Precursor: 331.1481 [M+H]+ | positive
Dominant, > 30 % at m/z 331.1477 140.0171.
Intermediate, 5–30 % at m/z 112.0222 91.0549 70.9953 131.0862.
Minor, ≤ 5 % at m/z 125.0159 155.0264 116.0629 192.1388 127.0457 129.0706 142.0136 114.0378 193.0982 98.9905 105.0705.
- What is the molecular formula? C18H22N2O2S
- Formula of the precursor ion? C18H23N2O2S+
- Which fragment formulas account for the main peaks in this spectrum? 140.0171 C6H6NOS+, 131.0862 C10H11+, 125.0159 C5H5N2S+, 112.0222 C5H6NS+, 91.0549 C7H7+
- functional_groups: amide; benzene ring; morpholine; thiazole
- Structural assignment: N1(C(=O)c2sc(C)nc2C)CCOC(CCc2ccccc2)C1
- Which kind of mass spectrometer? Bruker timsTOF Pro 2
- CE: stepped 20/40/60 eV
- Collision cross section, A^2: 173.5
